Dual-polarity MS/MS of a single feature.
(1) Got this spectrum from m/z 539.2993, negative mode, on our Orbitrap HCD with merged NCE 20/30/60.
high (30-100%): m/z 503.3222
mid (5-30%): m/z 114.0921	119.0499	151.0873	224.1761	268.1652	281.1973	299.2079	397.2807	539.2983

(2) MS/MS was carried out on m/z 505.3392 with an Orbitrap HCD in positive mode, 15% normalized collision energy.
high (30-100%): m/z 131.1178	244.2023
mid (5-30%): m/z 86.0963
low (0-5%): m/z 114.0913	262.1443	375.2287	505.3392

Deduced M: 504.3299 from 539.2993 as [M+Cl]-; 504.3319 from 505.3392 as [M+H]+.
Q: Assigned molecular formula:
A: C27H44N4O5
Q: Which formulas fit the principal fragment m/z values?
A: from the [M+Cl]- precursor, 503.3222 C27H43N4O5-, 397.2807 C20H37N4O4-, 299.2079 C14H27N4O3-, 281.1973 C14H25N4O2-, 119.0499 C8H7O-
Q: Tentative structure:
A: CCCCCC(=O)NC(Cc1ccc(O)cc1)C(=O)NC(C(=O)NCCCCCC(N)=O)C(C)CC
Q: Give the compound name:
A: dihexa
